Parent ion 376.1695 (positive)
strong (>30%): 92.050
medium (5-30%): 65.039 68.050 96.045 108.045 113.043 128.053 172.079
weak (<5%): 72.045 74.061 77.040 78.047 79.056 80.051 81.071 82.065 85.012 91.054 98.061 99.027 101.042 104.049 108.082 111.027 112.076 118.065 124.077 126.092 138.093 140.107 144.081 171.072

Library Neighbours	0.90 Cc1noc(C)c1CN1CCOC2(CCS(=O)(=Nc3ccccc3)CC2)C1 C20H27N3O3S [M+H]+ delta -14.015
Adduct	[M+H]+
Candidate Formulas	C27H21NO (-0.2 ppm), C19H25N3O3S (+1.5 ppm), C11H26FN5O6S (+9.2 ppm), C18H24F3NO4 (-9.4 ppm); 82 CHNOPSFCl formulas within 10 ppm
Formula	C19H25N3O3S
Fragments	96.045 C5H6NO+, 92.050 C6H6N+, 68.050 C4H6N+
Groups	tertiary amine, benzene ring, morpholine
Smiles	Cc1nocc1CN1CCOC2(CCS(=O)(=Nc3ccccc3)CC2)C1
Instrument	Bruker timsTOF Pro 2
Collision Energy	60 eV
Ccs	193.4
